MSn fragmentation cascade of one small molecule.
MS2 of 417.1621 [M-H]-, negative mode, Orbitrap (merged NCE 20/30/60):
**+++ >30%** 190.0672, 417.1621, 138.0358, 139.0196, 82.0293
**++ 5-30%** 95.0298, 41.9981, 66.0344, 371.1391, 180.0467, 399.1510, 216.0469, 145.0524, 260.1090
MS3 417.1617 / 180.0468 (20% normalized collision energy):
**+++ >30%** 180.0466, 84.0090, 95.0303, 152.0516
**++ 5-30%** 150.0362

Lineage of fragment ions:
C25H22FN2O3-, minus C16H15NO gives C9H7FNO2-
{"formula": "C25H23FN2O3", "smiles": "c1ccccc1-c1ccc(CNC(=O)C2CC(O)CN2C(=O)c2ccc(F)cc2)cc1"}
